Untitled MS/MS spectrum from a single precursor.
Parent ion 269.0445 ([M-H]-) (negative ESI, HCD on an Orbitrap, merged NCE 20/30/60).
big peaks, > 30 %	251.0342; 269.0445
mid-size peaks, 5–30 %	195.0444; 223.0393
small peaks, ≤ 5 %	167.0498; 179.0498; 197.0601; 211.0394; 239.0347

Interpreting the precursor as [M-H]- gives M = 269.0445 + 1.0073, i.e. 270.0518 Da.
How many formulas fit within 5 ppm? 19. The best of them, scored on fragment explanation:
C13H12F2O2S -3.1 ppm, 86%
C7H11F5O5 -3.3 ppm, 95%
C15H10O5 -3.9 ppm, 100%
C7H12ClFN4O4 -4.9 ppm, 100%
Fragment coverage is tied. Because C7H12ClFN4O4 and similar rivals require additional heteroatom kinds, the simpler C15H10O5 is chosen (-3.9 ppm; RDBE 11).
Given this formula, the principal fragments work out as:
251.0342 C15H7O4-, loss of water (H2O)
223.0393 C14H7O3-, loss of CH2O2
195.0444 C13H7O2-, loss of C2H2O3
How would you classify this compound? Benzenoids > Anthracenes > Anthraquinones
Compound: Lucidin. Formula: C15H10O5. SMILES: O=C1c2ccccc2C(=O)c2c1cc(O)c(CO)c2O.
